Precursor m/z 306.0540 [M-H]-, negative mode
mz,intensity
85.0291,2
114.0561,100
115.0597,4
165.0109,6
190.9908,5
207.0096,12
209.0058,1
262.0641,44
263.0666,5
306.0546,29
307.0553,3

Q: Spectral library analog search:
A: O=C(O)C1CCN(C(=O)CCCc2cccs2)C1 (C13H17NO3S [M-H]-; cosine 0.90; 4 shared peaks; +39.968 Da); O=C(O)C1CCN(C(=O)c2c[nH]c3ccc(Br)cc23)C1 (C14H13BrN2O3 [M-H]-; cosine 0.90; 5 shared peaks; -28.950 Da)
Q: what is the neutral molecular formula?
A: C15H14ClNO4
Q: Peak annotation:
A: 262.0641 C14H13ClNO2-, 190.9908 C10H4ClO2-, 165.0109 C9H6ClO-, 114.0561 C5H8NO2-
Q: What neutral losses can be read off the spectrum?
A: CO2 (carbon dioxide) to 262.0641
Q: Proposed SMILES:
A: CC1(C(=O)O)CN(C(=O)Cc2coc3cc(Cl)ccc23)C1
Q: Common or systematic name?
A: 1-[2-(6-chloro-1-benzofuran-3-yl)acetyl]-3-methylazetidine-3-carboxylic acid
Q: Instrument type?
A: Bruker timsTOF Pro 2
Q: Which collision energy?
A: 20 eV
Q: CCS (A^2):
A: 175.5
